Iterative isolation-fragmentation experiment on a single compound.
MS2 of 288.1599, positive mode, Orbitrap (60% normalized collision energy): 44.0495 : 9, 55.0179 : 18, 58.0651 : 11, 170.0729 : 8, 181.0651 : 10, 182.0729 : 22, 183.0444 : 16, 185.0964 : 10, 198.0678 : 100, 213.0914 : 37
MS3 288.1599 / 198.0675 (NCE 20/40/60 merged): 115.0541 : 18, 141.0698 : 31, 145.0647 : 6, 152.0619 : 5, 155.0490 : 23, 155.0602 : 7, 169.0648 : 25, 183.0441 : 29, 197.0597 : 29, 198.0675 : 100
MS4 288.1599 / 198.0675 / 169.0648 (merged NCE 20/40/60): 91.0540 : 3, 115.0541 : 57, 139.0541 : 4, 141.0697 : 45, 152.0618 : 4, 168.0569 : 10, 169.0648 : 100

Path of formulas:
C17H22NO3+, minus C4H12NO gives C13H10O2+, minus CHO gives C12H9O+
1. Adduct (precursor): [M+H]+
2. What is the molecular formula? C17H21NO3
3. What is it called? galanthamine
4. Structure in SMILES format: COc1ccc2c3c1OC1CC(O)C=CC31CCN(C)C2
